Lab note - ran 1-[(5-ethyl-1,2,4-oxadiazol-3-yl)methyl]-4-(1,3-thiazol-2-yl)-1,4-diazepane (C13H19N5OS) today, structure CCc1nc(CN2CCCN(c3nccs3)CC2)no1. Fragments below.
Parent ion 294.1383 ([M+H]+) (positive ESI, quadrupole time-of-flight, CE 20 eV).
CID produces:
#1 294.139,68% <C13H20N5OS+>
#2 198.087,7%
#3 196.091,100% <C9H14N3S+>
#4 168.114,4% <C8H14N3O+>
#5 153.049,16% <C7H9N2S+>
#6 151.033,7% <C7H7N2S+>
#7 141.048,14% <C6H9N2S+>
#8 127.033,10% <C5H7N2S+>
#9 111.093,3% <C6H11N2+>
#10 96.081,3% <C6H10N+>
